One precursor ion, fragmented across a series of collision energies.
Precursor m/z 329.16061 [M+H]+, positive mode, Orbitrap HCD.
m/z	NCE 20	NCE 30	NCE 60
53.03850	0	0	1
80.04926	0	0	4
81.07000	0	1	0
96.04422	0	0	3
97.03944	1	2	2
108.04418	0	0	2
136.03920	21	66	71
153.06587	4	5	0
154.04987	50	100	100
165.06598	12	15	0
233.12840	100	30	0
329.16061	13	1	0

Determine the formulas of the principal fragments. 233.12840 C13H17N2O2+; 165.06598 C8H9N2O2+; 136.03920 C7H6NO2+. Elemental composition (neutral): C17H20N4O3. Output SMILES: Cn1cccc(C(=O)N2CCC(COc3ncccn3)CC2)c1=O.
